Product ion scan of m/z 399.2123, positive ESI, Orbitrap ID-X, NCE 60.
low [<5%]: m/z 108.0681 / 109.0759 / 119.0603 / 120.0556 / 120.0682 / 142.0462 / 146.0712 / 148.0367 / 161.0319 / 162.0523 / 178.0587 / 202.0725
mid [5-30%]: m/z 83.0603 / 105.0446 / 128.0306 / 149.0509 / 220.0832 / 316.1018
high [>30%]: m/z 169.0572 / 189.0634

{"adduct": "[M+H]+", "neutral_mass": "398.2042", "precursor_ion": "C18H26F3N6O+", "fragments": "189.0634 C8H8F3N2+; 169.0572 C8H7F2N2+; 83.0603 C4H7N2+", "formula": "C18H25F3N6O", "rdbe": "8", "groups": "amide; pyrazole; trifluoromethyl", "smiles": "c1c(C(=O)N(CCC)CCC)nn2c1NC(c1cnn(C)c1)CC2C(F)(F)F"}
